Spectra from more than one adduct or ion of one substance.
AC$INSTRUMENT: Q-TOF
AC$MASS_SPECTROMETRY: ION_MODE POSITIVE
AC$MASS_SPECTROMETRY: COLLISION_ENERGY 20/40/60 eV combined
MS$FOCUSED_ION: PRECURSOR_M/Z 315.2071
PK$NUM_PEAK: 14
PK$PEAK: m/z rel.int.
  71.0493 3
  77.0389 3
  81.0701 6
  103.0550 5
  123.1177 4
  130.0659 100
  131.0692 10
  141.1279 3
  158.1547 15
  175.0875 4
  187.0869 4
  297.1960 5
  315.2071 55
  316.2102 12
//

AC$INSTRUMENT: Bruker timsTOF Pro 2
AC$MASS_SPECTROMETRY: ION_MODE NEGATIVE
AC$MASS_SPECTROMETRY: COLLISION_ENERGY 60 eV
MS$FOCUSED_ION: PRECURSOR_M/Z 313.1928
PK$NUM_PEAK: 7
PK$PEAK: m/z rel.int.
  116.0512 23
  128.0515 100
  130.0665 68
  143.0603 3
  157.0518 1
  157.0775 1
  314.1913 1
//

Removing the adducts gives 314.1998 from 315.2071 as [M+H]+; 314.2001 from 313.1928 as [M-H]-.
{"formula": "C19H26N2O2", "fragments": "from the [M+H]+ precursor, 297.1960 C19H25N2O+; 175.0875 C10H11N2O+; 158.1547 C9H20NO+; 130.0659 C9H8N+; 81.0701 C6H9+", "smiles": "CC1(C)CCC(CCNC(=O)Cc2c[nH]c3ccccc23)OC1", "name": "N-[2-(5,5-dimethyloxan-2-yl)ethyl]-2-(1H-indol-3-yl)acetamide"}
